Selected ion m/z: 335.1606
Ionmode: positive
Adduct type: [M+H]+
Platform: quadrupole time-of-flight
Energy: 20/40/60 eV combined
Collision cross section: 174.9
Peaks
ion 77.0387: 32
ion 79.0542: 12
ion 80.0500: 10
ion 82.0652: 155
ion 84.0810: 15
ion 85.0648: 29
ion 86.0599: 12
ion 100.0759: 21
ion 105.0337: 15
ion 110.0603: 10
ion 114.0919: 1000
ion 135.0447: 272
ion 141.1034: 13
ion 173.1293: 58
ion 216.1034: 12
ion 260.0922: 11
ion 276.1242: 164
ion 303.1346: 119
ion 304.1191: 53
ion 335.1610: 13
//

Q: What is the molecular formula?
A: C17H22N2O5
Q: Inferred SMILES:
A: C1CCC(COC)(C(=O)NC)N1C(=O)Cc1ccc2c(c1)OCO2
